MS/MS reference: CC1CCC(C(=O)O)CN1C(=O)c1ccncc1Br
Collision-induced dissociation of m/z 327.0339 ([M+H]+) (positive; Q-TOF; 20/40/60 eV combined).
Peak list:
mz = np.array([78.0344,79.0420,81.0704,142.0867,156.9531,157.9604,183.9397,327.0347])
intensity = np.array([2.4,5.5,2.2,4.9,2.2,70.6,2.3,100.0])
